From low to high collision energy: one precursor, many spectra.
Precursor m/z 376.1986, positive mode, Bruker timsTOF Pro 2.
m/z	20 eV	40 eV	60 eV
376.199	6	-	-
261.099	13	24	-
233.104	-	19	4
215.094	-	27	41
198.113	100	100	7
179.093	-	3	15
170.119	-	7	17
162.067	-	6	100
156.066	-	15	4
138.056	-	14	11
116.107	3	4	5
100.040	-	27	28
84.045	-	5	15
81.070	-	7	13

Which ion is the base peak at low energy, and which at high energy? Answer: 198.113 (C10H16NO3+) and 162.067 (C8H8N3O+), respectively.
ADDUCT: [M+H]+
FRAGMENTS: 261.099 C12H13N4O3+; 233.104 C11H13N4O2+; 215.094 C11H11N4O+; 198.113 C10H16NO3+; 179.093 C8H11N4O+; 170.119 C9H16NO2+; 162.067 C8H8N3O+; 156.066 C7H10NO3+
FORMULA: C18H25N5O4
SMILES: c1cc2c(nc1NC(=O)CCC(=O)N1CC(O)(C(C)C)C1)n(C)c(=O)n2C
